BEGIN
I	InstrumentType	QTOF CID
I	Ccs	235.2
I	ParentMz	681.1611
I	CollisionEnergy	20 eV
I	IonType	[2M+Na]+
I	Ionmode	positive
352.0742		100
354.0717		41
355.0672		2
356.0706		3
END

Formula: C15H20ClNO3S
Fragments: 352.0742 C15H20ClNNaO3S+
